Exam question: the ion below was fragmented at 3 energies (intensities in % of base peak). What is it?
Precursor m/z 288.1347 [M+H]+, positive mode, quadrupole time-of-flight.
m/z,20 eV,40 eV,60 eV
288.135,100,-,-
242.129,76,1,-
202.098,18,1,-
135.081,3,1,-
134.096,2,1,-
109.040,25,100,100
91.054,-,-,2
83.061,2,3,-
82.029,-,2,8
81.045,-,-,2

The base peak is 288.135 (C15H18N3O3+) when the collision energy is low and 109.040 (C5H5N2O+) when it is high.
1. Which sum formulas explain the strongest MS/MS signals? 242.129 C14H16N3O+, 202.098 C11H12N3O+, 109.040 C5H5N2O+
2. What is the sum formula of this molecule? C15H17N3O3
3. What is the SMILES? OC(=O)C(C)(C)c1ccc(NC(=O)c2cnn(C)c2)cc1
